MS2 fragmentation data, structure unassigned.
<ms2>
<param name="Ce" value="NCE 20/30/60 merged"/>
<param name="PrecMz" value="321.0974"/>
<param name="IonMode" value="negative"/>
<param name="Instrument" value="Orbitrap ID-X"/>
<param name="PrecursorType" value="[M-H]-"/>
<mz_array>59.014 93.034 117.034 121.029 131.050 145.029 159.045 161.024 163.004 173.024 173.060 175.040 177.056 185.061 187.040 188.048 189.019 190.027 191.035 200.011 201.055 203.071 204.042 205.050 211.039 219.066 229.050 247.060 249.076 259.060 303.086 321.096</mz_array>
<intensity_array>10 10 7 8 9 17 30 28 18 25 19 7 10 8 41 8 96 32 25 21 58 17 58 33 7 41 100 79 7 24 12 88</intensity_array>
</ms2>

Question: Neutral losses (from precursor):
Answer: C3H6O2 (C3H6O2 (methyl acetate or propionic acid)) to 247.060
Question: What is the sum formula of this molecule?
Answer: C16H18O7
Question: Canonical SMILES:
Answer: C1(=O)c2cccc(O)c2C(=O)C2(O)C(C)OC(CCO)CC12O
Question: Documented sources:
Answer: Streptomyces hebeiensis
